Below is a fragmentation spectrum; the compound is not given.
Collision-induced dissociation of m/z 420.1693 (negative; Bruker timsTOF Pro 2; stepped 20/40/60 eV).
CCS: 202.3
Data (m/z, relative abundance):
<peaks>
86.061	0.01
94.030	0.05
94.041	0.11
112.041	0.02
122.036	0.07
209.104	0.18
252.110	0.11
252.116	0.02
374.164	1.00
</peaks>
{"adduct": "[M+HCOO]-", "formula": "C18H22FN5O3", "smiles": "c1ccc(CCNC(=O)Nc2ccn(CC(=O)N3CCOCC3)n2)cc1F"}
